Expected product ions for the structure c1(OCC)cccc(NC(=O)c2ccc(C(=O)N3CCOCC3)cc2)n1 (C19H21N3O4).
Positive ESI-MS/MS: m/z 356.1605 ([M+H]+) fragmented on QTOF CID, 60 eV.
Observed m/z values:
105.034 100 C7H5O+
218.082 88 C12H12NO3+
104.026 86
103.019 73 C7H3O+
94.029 68 C5H4NO+
162.092 62 C10H12NO+
91.055 56 C7H7+
146.060 53 C9H8NO+
77.039 49 C6H5+
117.058 29 C8H7N+
130.030 27 C8H4NO+
118.066 27 C8H8N+
217.098 25 C12H13N2O2+
185.071 25 C11H9N2O+
75.024 25 C6H3+
213.066 25 C12H9N2O2+
119.050 24
160.077 22 C10H10NO+
174.056 18 C10H8NO2+
